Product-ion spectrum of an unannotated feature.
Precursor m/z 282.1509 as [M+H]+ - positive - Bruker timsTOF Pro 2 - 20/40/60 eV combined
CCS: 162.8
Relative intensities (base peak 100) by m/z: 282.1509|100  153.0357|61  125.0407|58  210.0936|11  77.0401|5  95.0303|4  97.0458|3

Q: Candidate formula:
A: C15H20FNO3
Q: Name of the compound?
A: 4-({ethyl[(oxolan-3-yl)methyl]amino}methyl)-3-fluorobenzoic acid
Q: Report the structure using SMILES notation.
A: CCN(Cc1ccc(C(=O)O)cc1F)CC1CCOC1
